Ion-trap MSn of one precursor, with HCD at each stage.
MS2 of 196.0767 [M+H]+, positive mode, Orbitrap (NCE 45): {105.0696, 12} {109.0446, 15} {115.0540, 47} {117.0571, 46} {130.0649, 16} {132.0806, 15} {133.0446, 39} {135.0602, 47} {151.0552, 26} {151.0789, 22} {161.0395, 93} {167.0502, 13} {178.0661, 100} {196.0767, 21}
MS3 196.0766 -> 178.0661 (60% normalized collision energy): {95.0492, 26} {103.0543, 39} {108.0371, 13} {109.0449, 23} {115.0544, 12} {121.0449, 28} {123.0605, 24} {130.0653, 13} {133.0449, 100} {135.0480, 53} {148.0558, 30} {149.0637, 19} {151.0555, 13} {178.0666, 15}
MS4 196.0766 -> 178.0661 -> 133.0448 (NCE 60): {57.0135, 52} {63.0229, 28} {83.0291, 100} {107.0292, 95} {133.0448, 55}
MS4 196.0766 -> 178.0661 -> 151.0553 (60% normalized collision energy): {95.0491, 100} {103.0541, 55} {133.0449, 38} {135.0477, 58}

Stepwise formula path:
C10H11FNO2+ -(H2O)-> C10H9FNO+ -(CH3NO)-> C9H6F+
C10H11FNO2+ -(H2O)-> C10H9FNO+ -(CHN)-> C9H8FO+
1. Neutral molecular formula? C10H10FNO2
2. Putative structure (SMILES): O=C(O)c1cc(F)cc2c1CNCC2
